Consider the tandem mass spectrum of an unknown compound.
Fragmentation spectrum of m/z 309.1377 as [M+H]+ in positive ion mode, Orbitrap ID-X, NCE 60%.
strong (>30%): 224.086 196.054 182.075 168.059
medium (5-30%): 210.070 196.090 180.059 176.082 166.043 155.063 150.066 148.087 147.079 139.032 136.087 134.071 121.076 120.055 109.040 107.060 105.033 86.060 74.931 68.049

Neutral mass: 308.1307. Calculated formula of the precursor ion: C14H21N4O2S+. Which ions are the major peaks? 224.086 C10H14N3OS+; 196.054 C8H10N3OS+; 182.075 C8H12N3S+; 168.059 C7H10N3S+; 148.087 C8H10N3+; 139.032 C6H7N2S+; 121.076 C7H9N2+; 109.040 C5H5N2O+. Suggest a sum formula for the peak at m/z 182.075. C8H12N3S+. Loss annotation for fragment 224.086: C4H7NO. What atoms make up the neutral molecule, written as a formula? C14H20N4O2S. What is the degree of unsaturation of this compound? 7. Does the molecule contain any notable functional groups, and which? amide, aniline nitrogen, thioether, morpholine, pyrimidine. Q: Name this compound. N-cyclopropyl-4-[6-methyl-2-(methylsulfanyl)pyrimidin-4-yl]morpholine-2-carboxamide. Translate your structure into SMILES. S(C)c1nc(C)cc(N2CCOC(C(=O)NC3CC3)C2)n1.
